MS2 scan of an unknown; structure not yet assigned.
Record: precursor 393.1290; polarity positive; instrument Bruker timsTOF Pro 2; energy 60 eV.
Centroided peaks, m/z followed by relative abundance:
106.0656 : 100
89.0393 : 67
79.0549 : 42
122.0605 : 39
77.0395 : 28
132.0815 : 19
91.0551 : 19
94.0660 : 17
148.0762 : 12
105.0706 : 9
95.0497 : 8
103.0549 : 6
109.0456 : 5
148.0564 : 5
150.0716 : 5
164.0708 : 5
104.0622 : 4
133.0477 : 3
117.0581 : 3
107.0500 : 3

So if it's [M+H]+, the molecule itself is 393.1290 - 1.0073 = 392.1217 Da.
Only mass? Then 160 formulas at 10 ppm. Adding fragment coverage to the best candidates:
C14H16F4N6O3 -0.7 ppm, 100%
C17H15F3N6O2 +2.2 ppm, 100%
C19H21FN2O4S +2.8 ppm, 100%
Product-ion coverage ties C19H21FN2O4S with C14H16F4N6O3; formula assigned as C19H21FN2O4S (+2.8 ppm, RDBE 10).
Annotated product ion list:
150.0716 C9H9FN+, loss of C10H13NO4S
148.0762 C9H10NO+, loss of C10H12FNO3S
148.0564 C9H7FN+, loss of C10H15NO4S
109.0456 C7H6F+, loss of C12H16N2O4S; fluorobenzyl
106.0656 C7H8N+, loss of C12H14FNO4S
Observed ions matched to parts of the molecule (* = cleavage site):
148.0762 *c1ccc(CNC(C)=O)cc1
109.0456 *C(*)c1cccc(F)c1
106.0656 *NCc1ccc(*)cc1
Structure: S(=O)(=O)(c1ccc(CNC(C)=O)cc1)N1CCOCC1c1cccc(F)c1 (C19H21FN2O4S).
